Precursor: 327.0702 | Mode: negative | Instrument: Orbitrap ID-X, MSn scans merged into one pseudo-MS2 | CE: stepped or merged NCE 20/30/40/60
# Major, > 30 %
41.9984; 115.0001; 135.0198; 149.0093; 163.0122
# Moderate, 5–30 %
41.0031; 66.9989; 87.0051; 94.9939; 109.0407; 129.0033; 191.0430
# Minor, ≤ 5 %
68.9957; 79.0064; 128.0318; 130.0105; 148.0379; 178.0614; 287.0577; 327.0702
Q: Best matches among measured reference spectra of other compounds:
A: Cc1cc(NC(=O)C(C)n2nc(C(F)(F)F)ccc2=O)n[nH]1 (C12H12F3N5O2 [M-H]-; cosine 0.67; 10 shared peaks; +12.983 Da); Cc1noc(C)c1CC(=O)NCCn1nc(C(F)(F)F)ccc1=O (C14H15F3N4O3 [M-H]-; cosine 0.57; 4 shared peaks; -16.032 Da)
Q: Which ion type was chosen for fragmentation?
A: [M-H]-
Q: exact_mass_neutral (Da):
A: 328.0783
Q: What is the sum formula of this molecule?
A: C13H11F3N4O3
Q: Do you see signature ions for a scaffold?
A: 41.9984 = cyanate
Q: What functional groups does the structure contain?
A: amide; pyridine; trifluoromethyl
Q: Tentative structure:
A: c1(=O)ccc(C(F)(F)F)nn1C(C)C(=O)Nc1ncccc1O
